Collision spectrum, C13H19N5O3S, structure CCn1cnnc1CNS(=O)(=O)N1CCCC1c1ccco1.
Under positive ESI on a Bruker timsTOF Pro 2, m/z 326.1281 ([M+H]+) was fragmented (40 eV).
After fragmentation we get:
77.0391 60 C6H5+
82.0403 123 C3H4N3+
91.0544 69 C7H7+
93.0703 140 C7H9+
95.0495 121 C6H7O+
98.0717 201 C4H8N3+
103.0546 193 C8H7+
110.0718 999 C5H8N3+
121.0652 434 C8H9O+
127.0983 188 C5H11N4+
138.0917 187 C8H12NO+
189.0447 823
CCS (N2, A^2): 168.4
